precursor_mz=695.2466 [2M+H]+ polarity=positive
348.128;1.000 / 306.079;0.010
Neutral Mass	347.1191
Formula	C18H21NO4S
Smiles	CC(C)c1ccc2c(c1)CCCN2C(=O)c1ccc(S(C)(=O)=O)o1
Instrument	Bruker timsTOF Pro 2
Collision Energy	20 eV
Ccs	264.9
